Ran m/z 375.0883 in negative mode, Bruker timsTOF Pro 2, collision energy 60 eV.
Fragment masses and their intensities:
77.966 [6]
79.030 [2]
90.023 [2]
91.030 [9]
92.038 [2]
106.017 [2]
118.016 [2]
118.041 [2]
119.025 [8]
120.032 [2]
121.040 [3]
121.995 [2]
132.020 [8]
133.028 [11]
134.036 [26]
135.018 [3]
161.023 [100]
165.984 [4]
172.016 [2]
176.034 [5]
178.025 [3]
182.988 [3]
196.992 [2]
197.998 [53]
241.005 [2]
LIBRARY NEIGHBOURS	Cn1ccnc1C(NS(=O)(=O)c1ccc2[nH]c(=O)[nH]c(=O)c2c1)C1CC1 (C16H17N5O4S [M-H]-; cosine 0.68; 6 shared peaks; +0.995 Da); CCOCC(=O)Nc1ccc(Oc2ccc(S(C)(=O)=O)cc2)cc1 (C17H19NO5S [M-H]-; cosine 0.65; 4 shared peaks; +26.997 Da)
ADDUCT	[M-H]-
NEUTRAL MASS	376.0954
CANDIDATE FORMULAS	C15H16N6O4S (+0.5 ppm), C20H13FN4O3 (-4.2 ppm), C14H27Cl2O5P (-4.6 ppm); 152 CHNOPSFCl formulas within 10 ppm
FORMULA	C15H16N6O4S
FRAGMENTS	197.998 C6H4N3O3S-, 134.036 C6H4N3O-, 132.020 C6H2N3O-, 91.030 C5H3N2-, 77.966 NO2S-
SMILES	O=c1[nH]c(=O)c2cc(S(=O)(=O)NCc3cn4c(n3)CCCC4)cnc2[nH]1
NAME	N-({5H,6H,7H,8H-imidazo[1,2-a]pyridin-2-yl}methyl)-2,4-dioxo-1H,2H,3H,4H-pyrido[2,3-d]pyrimidine-6-sulfonamide
